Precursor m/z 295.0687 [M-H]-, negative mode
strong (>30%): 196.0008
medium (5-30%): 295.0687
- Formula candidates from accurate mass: C12H16N4OS2 (-1.9 ppm), C12H13FN4O2S (+5.6 ppm), C15H12N4OS (+9.4 ppm); 56 CHNOPSFCl formulas within 10 ppm
- Elemental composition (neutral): C12H16N4OS2
- Moieties: urea; thiophene
- Any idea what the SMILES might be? CCC(C)NC(=O)Nc1nc(-c2sccc2C)ns1
- Which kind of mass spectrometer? Bruker timsTOF Pro 2
- Energy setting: 20 eV
- CCS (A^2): 255.4
